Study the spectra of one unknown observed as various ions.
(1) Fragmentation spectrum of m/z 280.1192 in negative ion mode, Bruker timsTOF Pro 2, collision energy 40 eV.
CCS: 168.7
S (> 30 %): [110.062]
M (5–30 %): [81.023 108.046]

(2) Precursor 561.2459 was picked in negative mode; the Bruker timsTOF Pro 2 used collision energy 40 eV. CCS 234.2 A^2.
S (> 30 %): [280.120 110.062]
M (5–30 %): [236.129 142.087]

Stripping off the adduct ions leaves 281.1265 from 280.1192 as [M-H]-, 281.1266 from 561.2459 as [2M-H]-.
What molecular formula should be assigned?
C14H19NO5
For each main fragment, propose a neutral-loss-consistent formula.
from the [M-H]- precursor, 110.062 C6H8NO-, 108.046 C6H6NO-, 81.023 C4H3NO-
Putative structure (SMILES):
O1CCCC1CCC(=O)NCc1cc(C(=O)O)c(C)o1
